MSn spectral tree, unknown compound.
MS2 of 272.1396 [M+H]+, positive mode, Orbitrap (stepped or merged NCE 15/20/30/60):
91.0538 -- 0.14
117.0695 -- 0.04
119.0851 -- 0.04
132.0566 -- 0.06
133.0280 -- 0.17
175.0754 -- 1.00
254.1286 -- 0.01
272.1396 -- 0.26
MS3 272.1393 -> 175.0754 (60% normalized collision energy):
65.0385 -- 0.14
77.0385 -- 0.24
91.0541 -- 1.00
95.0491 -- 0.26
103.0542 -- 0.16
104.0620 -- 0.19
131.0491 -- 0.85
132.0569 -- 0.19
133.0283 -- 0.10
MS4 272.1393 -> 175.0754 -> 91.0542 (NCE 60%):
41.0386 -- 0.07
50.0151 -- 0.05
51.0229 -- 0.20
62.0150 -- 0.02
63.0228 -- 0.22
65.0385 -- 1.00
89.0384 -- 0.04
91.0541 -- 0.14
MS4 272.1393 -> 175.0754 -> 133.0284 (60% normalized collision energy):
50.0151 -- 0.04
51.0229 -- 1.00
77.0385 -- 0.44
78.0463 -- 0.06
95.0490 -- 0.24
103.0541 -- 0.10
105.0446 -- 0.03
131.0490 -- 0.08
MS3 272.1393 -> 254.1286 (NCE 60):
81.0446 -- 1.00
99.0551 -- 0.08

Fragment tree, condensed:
C15H18N3O2+ -(C4H7N3)-> C11H11O2+ -(C4H4O2)-> C7H7+
C15H18N3O2+ -(C4H7N3)-> C11H11O2+ -(C3H6)-> C8H5O2+
C15H18N3O2+ -(H2O)-> C15H16N3O+
{"formula": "C15H17N3O2", "smiles": "CC1(C)COc2ccc(C(=O)NCc3ccn[nH]3)cc21"}
